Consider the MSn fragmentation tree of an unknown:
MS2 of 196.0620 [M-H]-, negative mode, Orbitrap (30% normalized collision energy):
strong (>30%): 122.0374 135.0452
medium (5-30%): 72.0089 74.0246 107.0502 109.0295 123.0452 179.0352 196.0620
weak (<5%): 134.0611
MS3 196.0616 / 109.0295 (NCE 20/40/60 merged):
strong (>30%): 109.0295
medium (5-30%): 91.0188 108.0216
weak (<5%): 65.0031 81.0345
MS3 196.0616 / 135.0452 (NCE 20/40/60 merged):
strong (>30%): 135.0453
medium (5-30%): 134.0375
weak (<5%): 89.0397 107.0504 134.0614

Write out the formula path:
C9H10NO4-, minus C3H5NO2 gives C6H5O2-
C9H10NO4-, minus CH3NO2 gives C8H7O2-
Identify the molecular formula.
C9H11NO4
Compound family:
Organic acids and derivatives / Carboxylic acids and derivatives
Connectivity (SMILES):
Oc1cc(CC(N)C(=O)O)ccc1O
What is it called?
Dl-dopa
source_family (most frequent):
Fabaceae
